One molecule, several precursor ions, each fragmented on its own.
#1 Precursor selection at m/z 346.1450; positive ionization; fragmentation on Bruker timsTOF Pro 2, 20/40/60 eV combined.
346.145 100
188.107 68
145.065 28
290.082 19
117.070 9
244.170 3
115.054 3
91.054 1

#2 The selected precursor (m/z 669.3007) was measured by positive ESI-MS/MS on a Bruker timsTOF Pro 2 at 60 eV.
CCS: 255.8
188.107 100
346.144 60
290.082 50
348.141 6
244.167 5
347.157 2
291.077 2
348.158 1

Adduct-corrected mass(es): 323.1558 from 346.1450 as [M+Na]+, 323.1557 from 669.3007 as [2M+Na]+.
Question: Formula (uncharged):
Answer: C17H25NO3S
Question: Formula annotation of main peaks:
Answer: from the [M+Na]+ precursor, 290.082 C13H17NNaO3S+; 244.170 C16H22NO+; 188.107 C12H14NO+; 145.065 C10H9O+; 117.070 C9H9+
Question: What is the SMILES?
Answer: CC(C)(C)N(CCS(C)(=O)=O)C(=O)c1ccc2c(c1)CCC2
